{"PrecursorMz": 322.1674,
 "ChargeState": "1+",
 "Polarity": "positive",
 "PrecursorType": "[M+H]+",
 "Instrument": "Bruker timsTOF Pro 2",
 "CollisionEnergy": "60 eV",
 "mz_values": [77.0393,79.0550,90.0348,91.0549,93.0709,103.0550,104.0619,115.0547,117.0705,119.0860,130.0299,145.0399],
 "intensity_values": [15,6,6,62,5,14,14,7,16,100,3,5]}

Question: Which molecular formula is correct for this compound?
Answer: C18H19N5O
Question: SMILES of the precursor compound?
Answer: Cc1ccc(CN(C)C(=O)c2ccc(-c3nnn[nH]3)cc2)c(C)c1
